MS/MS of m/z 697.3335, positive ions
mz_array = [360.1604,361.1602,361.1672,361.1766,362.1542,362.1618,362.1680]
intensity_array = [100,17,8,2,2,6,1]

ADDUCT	[2M+Na]+
FORMULA	C18H27NO3S
INSTRUMENT	Bruker timsTOF Pro 2
COLLISION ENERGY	20 eV
CCS	262.8
